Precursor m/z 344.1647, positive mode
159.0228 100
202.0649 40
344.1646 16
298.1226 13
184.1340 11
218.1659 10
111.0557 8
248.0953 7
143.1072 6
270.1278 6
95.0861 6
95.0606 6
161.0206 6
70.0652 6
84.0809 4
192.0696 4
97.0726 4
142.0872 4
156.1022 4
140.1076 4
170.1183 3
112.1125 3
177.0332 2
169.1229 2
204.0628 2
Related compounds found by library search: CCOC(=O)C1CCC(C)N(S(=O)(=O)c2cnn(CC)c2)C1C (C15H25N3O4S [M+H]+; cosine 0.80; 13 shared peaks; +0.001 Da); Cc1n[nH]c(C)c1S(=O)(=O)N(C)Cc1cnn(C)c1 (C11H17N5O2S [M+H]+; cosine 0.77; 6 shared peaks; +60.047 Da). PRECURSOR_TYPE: [M+H]+. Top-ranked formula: C15H25N3O4S. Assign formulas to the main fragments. 298.1226 C13H20N3O3S+; 270.1278 C12H20N3O2S+; 248.0953 C10H18NO4S+; 184.1340 C10H18NO2+; 143.1072 C8H15O2+. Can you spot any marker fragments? 84.0809 = tetrahydropyridinium (piperidine type). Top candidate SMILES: CCOC(=O)C1CCC(C)N(S(=O)(=O)c2cnn(C)c2C)C1C. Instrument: Bruker timsTOF Pro 2. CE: stepped 20/40/60 eV. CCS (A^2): 173.7.
